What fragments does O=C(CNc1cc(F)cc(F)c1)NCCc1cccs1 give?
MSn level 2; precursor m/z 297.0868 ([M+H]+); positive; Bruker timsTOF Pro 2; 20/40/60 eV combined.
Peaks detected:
67.0547	2
77.0390	4
95.0298	7
111.0270	57
113.0213	9
114.0282	18
115.0357	11
122.0409	2
128.0537	14
142.0472	100
187.0683	5
297.0874	3
